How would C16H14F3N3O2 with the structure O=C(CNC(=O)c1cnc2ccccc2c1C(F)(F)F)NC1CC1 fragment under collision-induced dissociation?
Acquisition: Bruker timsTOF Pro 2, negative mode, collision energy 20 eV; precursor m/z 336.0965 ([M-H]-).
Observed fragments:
111.0567 6
139.0511 100
196.0379 33
213.0479 5
336.0978 16
CCS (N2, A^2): 174.3
